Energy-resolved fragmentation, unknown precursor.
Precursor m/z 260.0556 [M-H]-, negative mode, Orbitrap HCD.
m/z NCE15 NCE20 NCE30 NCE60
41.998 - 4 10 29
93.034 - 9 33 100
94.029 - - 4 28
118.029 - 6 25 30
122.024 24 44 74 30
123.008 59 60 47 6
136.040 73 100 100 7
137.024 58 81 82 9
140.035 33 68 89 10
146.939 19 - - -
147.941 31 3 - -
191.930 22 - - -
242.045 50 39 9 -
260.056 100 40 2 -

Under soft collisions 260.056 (C13H10NO5-) leads; under hard collisions 93.034 (C6H5O-) leads.
Q: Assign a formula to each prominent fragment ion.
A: 242.045 C13H8NO4-, 140.035 C6H6NO3-, 137.024 C7H5O3-, 136.040 C7H6NO2-, 123.008 C6H3O3-, 122.024 C6H4NO2-, 118.029 C7H4NO-, 94.029 C5H4NO-
Q: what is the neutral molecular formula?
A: C13H11NO5
Q: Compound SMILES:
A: Oc1ccccc1C(=O)NC1=CC(=O)C2OC2C1O
Q: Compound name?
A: (+)-DHMEQ
